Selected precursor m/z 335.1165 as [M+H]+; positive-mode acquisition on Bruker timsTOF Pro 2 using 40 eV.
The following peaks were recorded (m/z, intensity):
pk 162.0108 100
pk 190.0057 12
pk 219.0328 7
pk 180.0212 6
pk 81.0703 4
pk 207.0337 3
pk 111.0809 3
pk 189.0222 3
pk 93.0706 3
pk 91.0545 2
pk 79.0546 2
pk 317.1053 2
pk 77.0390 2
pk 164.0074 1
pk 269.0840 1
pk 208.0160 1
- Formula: C17H19ClN2O3
- Structure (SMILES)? O=C(NCC1(CO)CCOCC1)c1ccc2ccc(Cl)cc2n1
